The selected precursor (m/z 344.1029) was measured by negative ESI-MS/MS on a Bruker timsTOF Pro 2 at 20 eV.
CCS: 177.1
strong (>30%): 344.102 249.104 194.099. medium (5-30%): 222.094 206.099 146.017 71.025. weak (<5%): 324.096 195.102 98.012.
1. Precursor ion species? [M-H]-
2. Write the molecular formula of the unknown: C15H15F4N3O2
3. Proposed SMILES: n1oc(CNC(=O)CC(C)Cc2cccc(F)c2)nc1C(F)(F)F
4. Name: 4-(3-fluorophenyl)-3-methyl-N-{[3-(trifluoromethyl)-1,2,4-oxadiazol-5-yl]methyl}butanamide
